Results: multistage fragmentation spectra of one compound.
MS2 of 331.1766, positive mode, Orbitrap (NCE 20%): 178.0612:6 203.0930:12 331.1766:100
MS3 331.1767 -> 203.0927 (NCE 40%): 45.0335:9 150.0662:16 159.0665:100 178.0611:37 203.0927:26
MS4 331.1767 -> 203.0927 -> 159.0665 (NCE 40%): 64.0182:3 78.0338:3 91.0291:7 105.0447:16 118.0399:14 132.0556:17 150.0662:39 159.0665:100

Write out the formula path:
C17H23N4O3+ -(C7H12O2)-> C10H11N4O+ -(C2H4O)-> C8H7N4+
Question: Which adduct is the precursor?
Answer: [M+H]+
Question: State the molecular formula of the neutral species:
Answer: C17H22N4O3
Question: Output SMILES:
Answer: Cn1cnc2c(C(=O)N3CCOCC4(CCOCC4)C3)ccnc21
